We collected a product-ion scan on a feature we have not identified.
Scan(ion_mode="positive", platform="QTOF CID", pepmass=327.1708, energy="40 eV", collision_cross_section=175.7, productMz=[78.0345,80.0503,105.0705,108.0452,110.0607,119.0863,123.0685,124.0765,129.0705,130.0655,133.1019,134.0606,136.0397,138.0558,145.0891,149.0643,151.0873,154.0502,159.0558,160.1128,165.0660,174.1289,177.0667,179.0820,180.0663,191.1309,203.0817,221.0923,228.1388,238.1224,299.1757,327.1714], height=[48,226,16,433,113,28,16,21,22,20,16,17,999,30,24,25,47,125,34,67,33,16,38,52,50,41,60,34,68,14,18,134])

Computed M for [M+H]+: 327.1708 - 1.0073 = 326.1635
Searched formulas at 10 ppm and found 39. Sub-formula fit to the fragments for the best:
C19H22N2O3 +1.5 ppm, 99%
C13H23N6O2P +4.6 ppm, 99%
C12H19FN8O2 +6.2 ppm, 98%
Rather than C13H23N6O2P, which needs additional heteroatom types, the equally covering C19H22N2O3 is selected (+1.5 ppm, RDBE 10).
Interpretation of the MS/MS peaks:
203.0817 C11H11N2O2+, loss of C8H12O
180.0663 C9H10NO3+, loss of C10H13N
179.0820 C9H11N2O2+, loss of C10H12O
160.1128 C11H14N+, loss of C8H9NO3
136.0397 C7H6NO2+, loss of C12H17NO
110.0607 C6H8NO+, loss of C13H15NO2
108.0452 C6H6NO+, loss of C13H17NO2
80.0503 C5H6N+, loss of C14H17NO3
78.0345 C5H4N+, loss of C14H19NO3
Fragments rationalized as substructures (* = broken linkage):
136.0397 *C(=O)c1ccn(C)c(=O)c1
110.0607 *c1ccn(C)c(=O)c1
108.0452 *c1ccn(C)c(=O)c1
The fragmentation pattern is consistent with CCc1ccc(C2CN(C(=O)c3ccn(C)c(=O)c3)CCO2)cc1, formula C19H22N2O3.
